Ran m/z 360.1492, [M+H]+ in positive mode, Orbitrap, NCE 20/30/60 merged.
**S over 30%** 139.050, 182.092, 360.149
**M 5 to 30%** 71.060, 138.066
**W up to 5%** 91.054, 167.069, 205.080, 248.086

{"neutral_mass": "359.1416", "precursor_ion": "C17H22N5O2S+", "fragments": "182.092 C8H12N3O2+, 139.050 C6H7N2O2+, 138.066 C6H8N3O+, 71.060 C3H7N2+", "formula": "C17H21N5O2S", "rdbe": "10", "groups": "amide, methoxy, thiophene, pyrazole", "smiles": "COc1nn(C)cc1C(=O)NCCn1nc(C)c(-c2cccs2)c1C"}
